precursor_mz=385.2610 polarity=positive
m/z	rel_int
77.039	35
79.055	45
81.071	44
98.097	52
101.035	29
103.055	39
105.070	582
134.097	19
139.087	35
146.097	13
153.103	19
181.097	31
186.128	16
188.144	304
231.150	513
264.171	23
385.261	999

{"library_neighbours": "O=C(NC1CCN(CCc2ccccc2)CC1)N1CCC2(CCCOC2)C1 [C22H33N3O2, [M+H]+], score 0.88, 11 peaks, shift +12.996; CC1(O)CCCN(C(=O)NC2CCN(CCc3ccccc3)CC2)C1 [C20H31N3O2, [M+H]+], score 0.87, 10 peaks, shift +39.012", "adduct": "[M+H]+", "neutral_mass": "384.2525", "candidate_formulas": "C19H33FN4O3 (+0.1 ppm), C14H34ClFN8O (+2.4 ppm), C22H32N4O2 (+3.1 ppm), C17H30F2N8 (-6.3 ppm), C12H36N10S2 (-7.4 ppm); 36 CHNOPSFCl formulas within 10 ppm", "formula": "C22H32N4O2", "precursor_ion": "C22H33N4O2+", "smiles": "O=C1CN(C(=O)NC2CCN(CCc3ccccc3)CC2)C2CCCCC2N1", "name": "3-oxo-N-[1-(2-phenylethyl)piperidin-4-yl]-decahydroquinoxaline-1-carboxamide", "instrument": "Bruker timsTOF Pro 2", "collision_energy": "20/40/60 eV combined", "ccs": "196.7"}
